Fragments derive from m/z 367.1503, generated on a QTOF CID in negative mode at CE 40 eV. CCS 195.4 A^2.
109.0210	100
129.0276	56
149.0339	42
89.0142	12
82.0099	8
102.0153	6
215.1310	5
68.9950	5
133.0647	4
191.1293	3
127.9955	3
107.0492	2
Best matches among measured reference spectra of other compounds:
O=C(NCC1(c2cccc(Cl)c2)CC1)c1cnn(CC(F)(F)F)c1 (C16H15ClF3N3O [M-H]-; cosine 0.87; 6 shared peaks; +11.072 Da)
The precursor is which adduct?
[M-H]-
Molecular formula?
C16H19F3N6O
Which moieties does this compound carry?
amide; tertiary amine; pyridine; piperazine; pyrazole; trifluoromethyl
Please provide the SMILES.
CN1CCN(c2ccc(NC(=O)c3cnn(CC(F)(F)F)c3)cn2)CC1
